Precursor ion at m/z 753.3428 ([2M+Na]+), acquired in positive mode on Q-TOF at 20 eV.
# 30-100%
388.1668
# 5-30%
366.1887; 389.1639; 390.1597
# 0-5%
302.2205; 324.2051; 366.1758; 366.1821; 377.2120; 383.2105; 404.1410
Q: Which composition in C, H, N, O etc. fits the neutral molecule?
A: C18H27N3O3S
Q: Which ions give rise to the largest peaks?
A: 388.1668 C18H27N3NaO3S+
Q: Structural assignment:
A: C(CC)n1c(O)nnc1S(=O)(=O)Cc1c(C)cc(C(C)(C)C)cc1C
